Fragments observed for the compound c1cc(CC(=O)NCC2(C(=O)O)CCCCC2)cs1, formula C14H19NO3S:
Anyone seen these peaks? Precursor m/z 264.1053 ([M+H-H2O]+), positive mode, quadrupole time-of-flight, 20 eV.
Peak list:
{"masses": [95.086,97.011,112.112,126.038,142.033,154.032,236.111,264.106], "heights": [0.170,0.080,0.408,0.068,0.076,0.058,1.000,0.076]}
Collision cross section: 161.5
